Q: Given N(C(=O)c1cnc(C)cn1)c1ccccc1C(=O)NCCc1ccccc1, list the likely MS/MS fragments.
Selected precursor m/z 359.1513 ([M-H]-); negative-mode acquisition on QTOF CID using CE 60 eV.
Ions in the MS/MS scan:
strong (>30%): 145.0420 [C8H5N2O-] 161.0364 [C8H5N2O2-] 182.0723 [C11H8N3-] 237.0788 [C13H9N4O-]
medium (5-30%): 93.0463 [C5H5N2-] 117.0454 [C7H5N2-] 118.0403 [C6H4N3-] 168.0551 [C10H6N3-] 170.0348 209.0479 [C11H5N4O-] 238.0763 249.0799 [C14H9N4O-]
weak (<5%): 102.0338 [C7H4N-] 116.0503 [C8H6N-] 144.0469 [C9H6NO-] 171.0548 [C10H7N2O-] 209.0806 235.0590
Ion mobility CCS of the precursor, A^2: 186.1
